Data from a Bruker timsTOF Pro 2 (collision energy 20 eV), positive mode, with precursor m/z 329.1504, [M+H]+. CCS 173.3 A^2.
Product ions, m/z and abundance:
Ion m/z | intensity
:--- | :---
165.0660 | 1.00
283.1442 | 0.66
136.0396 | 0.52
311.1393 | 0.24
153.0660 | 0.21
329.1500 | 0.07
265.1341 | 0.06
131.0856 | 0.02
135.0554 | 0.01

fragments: 311.1393 C18H19N2O3+; 283.1442 C17H19N2O2+; 265.1341 C17H17N2O+; 165.0660 C8H9N2O2+; 153.0660 C7H9N2O2+; 136.0396 C7H6NO2+
neutral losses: H2O (water) to 311.1393; CH2O2 (formic acid (or H2O + CO)) to 283.1442
formula: C18H20N2O4
smiles: C(=O)(NCC(CC)(C(=O)O)c1ccccc1)c1cccn(C)c1=O
